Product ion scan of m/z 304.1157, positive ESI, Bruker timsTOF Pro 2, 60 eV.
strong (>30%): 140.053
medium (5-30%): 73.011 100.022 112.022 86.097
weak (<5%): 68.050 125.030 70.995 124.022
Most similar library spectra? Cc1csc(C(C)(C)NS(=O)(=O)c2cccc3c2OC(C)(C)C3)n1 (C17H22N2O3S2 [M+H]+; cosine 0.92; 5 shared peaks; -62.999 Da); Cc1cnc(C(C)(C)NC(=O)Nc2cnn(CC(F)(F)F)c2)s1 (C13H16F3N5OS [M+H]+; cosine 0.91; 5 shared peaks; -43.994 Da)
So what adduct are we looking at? [M+H]+
Theoretical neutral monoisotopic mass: 303.1075
MolecularFormula: C12H21N3O2S2
Proposed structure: c1(C(C)(C)NS(=O)(=O)N2CCCC2C)nc(C)cs1
Identified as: 2-methyl-N-[2-(4-methyl-1,3-thiazol-2-yl)propan-2-yl]pyrrolidine-1-sulfonamide
